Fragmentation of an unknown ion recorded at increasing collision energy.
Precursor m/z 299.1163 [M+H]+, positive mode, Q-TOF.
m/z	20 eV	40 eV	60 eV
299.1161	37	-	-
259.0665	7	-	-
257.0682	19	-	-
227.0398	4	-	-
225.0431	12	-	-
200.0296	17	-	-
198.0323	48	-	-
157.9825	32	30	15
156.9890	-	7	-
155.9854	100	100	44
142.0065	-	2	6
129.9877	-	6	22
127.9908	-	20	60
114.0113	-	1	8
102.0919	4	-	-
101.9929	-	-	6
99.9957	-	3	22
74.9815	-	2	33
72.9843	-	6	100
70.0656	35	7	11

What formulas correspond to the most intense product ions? 257.0682 C11H14ClN2O3+; 225.0431 C10H10ClN2O2+; 198.0323 C9H9ClNO2+; 155.9854 C6H3ClNO2+; 127.9908 C5H3ClNO+; 99.9957 C4H3ClN+; 70.0656 C4H8N+. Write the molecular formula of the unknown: C14H19ClN2O3. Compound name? 3-chloro-5-[2-(methoxymethyl)azetidine-1-carbonyl]-2-(propan-2-yloxy)pyridine. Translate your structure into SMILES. COCC1CCN1C(=O)c1cnc(OC(C)C)c(Cl)c1.
